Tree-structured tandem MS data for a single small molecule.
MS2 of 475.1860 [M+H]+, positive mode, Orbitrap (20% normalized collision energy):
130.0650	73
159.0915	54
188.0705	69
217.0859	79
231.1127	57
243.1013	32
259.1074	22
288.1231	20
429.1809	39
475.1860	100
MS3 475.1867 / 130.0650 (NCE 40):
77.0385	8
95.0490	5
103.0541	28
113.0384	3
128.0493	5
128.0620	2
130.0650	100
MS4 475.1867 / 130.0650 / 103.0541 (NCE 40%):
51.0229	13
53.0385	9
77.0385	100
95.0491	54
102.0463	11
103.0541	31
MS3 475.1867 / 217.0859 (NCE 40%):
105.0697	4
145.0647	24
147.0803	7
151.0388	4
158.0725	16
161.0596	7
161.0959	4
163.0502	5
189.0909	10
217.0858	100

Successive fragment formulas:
C27H27N2O6+, minus C18H19NO6 gives C9H8N+, minus CHN gives C8H7+
C27H27N2O6+, minus C14H14N2O3 gives C13H13O3+
{"formula": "C27H26N2O6", "class": "Organic acids and derivatives > Carboxylic acids and derivatives", "name": "EiM07-17202", "smiles": "C1CCc2c1c(=O)oc1cc(C)cc(OC(C)C(=O)NC(Cc3c[nH]c4ccccc34)C(=O)O)c21"}
